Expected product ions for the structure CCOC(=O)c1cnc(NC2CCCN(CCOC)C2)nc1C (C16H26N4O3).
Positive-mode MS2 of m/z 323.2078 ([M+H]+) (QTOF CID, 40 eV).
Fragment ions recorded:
mz,intensity
220.1083,100
142.1230,31
202.0979,14
110.0969,10
84.0814,8
248.1399,8
192.0768,7
166.0613,4
174.1031,4
88.0762,4
114.0917,4
82.0656,3
CCS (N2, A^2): 185.6
